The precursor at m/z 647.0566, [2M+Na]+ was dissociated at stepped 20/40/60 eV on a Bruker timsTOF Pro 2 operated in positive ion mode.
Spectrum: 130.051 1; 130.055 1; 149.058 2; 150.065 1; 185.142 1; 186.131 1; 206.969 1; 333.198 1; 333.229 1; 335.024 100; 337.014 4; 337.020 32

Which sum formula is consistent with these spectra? C13H13ClN2O3S
What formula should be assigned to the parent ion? C26H26Cl2N4NaO6S2+
Identify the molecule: 3-chloro-4-methoxy-N-(4-methylpyridin-2-yl)benzene-1-sulfonamide
Inferred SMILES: COc1ccc(S(=O)(=O)Nc2cc(C)ccn2)cc1Cl
